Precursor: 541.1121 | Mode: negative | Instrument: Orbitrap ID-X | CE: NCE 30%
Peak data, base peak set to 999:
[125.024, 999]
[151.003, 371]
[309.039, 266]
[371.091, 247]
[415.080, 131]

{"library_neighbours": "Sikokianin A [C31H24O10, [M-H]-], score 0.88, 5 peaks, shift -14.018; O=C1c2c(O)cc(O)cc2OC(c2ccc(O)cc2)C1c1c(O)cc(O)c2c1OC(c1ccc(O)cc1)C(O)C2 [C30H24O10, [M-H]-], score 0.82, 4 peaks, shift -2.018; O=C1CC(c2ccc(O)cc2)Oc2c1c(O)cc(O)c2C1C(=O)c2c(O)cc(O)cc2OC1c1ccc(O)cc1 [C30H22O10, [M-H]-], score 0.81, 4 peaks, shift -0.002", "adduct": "[M-H]-", "formula": "C30H22O10", "fragments": "415.080 C24H15O7-, 371.091 C23H15O5-, 309.039 C17H9O6-, 151.003 C7H3O4-, 125.024 C6H5O3-", "np_class": "Shikimates and Phenylpropanoids / Flavonoids / Flavanones", "groups": "ketone; phenol; benzene ring", "name": "Chamaejasmine", "smiles": "O=C1c2c(O)cc(O)cc2OC(c2ccc(O)cc2)C1C1C(=O)c2c(O)cc(O)cc2OC1c1ccc(O)cc1", "main_family": "Thymelaeaceae"}
